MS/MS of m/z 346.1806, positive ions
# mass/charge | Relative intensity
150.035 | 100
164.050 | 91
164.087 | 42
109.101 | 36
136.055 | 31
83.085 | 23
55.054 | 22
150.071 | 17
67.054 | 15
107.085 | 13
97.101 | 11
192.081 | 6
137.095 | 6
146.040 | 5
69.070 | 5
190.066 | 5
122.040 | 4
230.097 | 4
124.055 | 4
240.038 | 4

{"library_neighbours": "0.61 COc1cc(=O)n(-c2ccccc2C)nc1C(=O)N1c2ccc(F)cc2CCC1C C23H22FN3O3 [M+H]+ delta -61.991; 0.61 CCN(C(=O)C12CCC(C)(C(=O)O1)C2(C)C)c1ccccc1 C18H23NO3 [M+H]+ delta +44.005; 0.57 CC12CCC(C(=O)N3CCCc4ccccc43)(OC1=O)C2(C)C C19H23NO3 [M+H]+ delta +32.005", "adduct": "[M+H]+", "neutral_mass": "345.1740", "formula": "C20H24FNO3", "fragments": "164.087 C10H11FN+; 164.050 C9H7FNO+; 150.035 C8H5FNO+", "rdbe": "9", "name": "1-[(6-fluoro-2-methyl-3,4-dihydro-1(2H)-quinolinyl)carbonyl]-4,7,7-trimethyl-2-oxabicyclo[2.2.1]heptan-3-one", "smiles": "C1(C)CCc2cc(F)ccc2N1C(=O)C12CCC(C)(C(=O)O1)C2(C)C", "instrument": "Orbitrap ID-X", "collision_energy": "NCE 60"}
